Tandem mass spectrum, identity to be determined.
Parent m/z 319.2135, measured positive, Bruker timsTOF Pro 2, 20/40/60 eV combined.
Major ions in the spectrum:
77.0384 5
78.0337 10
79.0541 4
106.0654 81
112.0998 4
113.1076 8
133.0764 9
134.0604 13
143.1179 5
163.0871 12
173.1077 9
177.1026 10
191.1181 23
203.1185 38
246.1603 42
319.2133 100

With [M+H]+ as the ion type, we get M = 319.2135 - 1.0073 = 318.2062.
Accurate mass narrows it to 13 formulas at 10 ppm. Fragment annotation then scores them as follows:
C10H26N10S -0.1 ppm, 41%
C17H26N4O2 +2.0 ppm, 100%
C10H23FN10O +6.9 ppm, 84%
C12H24F2N8 -9.4 ppm, 41%
C15H25F3N4 +9.7 ppm, 41%
C17H26N4O2 is favoured by the fragmentation data (+2.0 ppm; RDBE 7).
Product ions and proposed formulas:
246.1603 C14H20N3O+, loss of C3H7NO
203.1185 C12H15N2O+, loss of C5H12N2O
191.1181 C11H15N2O+, loss of C6H12N2O
177.1026 C10H13N2O+, loss of C7H14N2O
163.0871 C9H11N2O+, loss of C8H16N2O
134.0604 C8H8NO+, loss of C9H19N3O
133.0764 C8H9N2+, loss of C9H18N2O2
106.0654 C7H8N+, loss of C10H19N3O2
78.0337 C5H4N+, loss of C12H23N3O2
It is N-ethyl-2-[4-(3-ethylpyridine-2-carbonyl)-1,4-diazepan-1-yl]acetamide, C17H26N4O2; SMILES string CCNC(=O)CN1CCCN(C(=O)c2ncccc2CC)CC1.
